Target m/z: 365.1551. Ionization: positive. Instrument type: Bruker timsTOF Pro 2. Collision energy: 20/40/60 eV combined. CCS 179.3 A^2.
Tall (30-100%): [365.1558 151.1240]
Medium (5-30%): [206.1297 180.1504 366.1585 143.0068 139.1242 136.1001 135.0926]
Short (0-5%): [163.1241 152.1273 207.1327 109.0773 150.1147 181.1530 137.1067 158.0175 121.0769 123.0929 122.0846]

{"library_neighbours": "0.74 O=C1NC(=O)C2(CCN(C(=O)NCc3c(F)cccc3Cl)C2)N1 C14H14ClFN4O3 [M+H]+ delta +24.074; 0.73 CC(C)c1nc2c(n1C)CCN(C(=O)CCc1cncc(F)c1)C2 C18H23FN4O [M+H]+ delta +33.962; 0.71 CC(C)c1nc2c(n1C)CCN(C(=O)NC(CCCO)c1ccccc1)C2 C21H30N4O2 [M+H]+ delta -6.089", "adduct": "[M+H]+", "formula": "C18H22ClFN4O", "precursor_ion": "C18H23ClFN4O+", "fragments": "143.0068 C7H5ClF+, 139.1242 C8H15N2+", "rdbe": "9", "smiles": "CC(C)c1nc2c(n1C)CCN(C(=O)NCc1ccc(F)c(Cl)c1)C2"}
